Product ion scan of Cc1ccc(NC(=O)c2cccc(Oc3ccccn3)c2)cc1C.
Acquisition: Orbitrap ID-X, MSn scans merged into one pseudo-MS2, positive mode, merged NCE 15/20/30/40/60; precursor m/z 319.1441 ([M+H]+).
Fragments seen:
- S, >30%: 170.0600 [C11H8NO+]; 198.0548 [C12H8NO2+]; 319.1436 [C20H19N2O2+]
- M, 5-30%: 75.0228 [C6H3+]; 78.0337 [C5H4N+]; 96.0443 [C5H6NO+]; 115.0541; 141.0572 [C10H7N+]
